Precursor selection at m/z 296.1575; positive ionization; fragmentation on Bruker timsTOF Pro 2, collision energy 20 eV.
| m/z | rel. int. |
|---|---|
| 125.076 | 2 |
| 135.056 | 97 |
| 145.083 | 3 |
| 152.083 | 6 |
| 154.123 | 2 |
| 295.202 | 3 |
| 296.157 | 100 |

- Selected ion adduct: [M+H-CH3OH]+
- Mass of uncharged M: 327.1758
- What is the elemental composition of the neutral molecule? C16H23F2N3O2
- Formula, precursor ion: C15H20F2N3O+
- What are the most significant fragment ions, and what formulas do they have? 152.083 C7H10N3O+; 135.056 C7H7N2O+
- RDB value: 6
- Enter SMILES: n1(C2CC2)cc(C(=O)NCC2(OC)CCC(C(F)F)CC2)cn1
- Best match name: 1-cyclopropyl-N-{[4-(difluoromethyl)-1-methoxycyclohexyl]methyl}-1H-pyrazole-4-carboxamide
